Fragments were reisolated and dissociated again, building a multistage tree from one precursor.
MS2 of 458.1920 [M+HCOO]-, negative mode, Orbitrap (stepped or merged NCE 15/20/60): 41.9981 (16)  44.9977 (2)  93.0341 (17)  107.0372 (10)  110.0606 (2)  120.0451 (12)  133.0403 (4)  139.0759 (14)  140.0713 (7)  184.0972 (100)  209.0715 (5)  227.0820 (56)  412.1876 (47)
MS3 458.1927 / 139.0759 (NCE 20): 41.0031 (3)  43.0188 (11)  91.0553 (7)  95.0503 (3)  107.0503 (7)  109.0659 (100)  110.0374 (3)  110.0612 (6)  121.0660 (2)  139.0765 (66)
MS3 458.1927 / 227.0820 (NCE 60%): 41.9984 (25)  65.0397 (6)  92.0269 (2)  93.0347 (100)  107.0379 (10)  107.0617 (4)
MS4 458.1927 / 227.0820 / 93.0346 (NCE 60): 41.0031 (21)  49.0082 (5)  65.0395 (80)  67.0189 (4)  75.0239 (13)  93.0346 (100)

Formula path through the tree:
C23H28N3O7-, minus C15H17N3O5 gives C8H11O2-
C23H28N3O7-, minus C10H17NO5 gives C13H11N2O2-, minus C7H6N2O gives C6H5O-
{"formula": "C22H27N3O5", "smiles": "NC(=O)c1ccccc1Oc1ccc(NC(=O)NC(CCO)C2CCOCC2)cc1"}
